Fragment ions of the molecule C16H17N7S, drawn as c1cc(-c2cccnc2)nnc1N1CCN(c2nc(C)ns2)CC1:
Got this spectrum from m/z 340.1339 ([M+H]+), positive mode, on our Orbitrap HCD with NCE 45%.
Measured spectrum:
strong, above 30% of base peak: m/z 199.0979, 225.1137
medium, 5-30%: m/z 101.0167, 142.0434, 267.1354, 340.1340
weak, below 5%: m/z 168.0590, 197.0823, 240.1245, 282.0810
